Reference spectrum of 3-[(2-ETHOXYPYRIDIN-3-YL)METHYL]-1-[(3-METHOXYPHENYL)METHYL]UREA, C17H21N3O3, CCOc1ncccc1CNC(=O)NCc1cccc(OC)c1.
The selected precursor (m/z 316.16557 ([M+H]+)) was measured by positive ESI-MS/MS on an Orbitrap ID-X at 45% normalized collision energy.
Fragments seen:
-----
{55.05385, 100%}
{110.09585, 93%} = C7H12N+
{219.07596, 78%}
{127.08585, 49%}
{95.01212, 36%}
{163.04964, 36%} = C8H7N2O2+
{262.11786, 35%}
{58.06477, 31%}
{99.09113, 30%}
{148.03854, 30%} = C8H6NO2+
{99.05470, 23%}
{81.03294, 23%}
-----
